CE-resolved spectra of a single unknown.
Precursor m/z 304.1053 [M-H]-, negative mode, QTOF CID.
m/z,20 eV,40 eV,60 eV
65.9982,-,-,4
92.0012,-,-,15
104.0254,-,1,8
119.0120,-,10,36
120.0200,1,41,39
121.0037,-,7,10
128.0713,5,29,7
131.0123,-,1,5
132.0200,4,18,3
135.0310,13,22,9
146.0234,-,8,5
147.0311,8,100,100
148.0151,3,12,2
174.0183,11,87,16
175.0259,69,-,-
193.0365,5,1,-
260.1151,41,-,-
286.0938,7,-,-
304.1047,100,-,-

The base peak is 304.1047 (C13H14N5O4-) when the collision energy is low and 147.0311 (C6H3N4O-) when it is high.
1. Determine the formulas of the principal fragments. 260.1151 C12H14N5O2-; 175.0259 C7H3N4O2-; 147.0311 C6H3N4O-; 135.0310 C5H3N4O-; 132.0200 C6H2N3O-; 128.0713 C6H10NO2-; 120.0200 C5H2N3O-; 119.0120 C7H3O2-
2. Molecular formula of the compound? C13H15N5O4
3. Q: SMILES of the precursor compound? C1(C)CCC(C(=O)O)N1C(=O)Cn1[nH]cc2c(=O)ncnc1-2
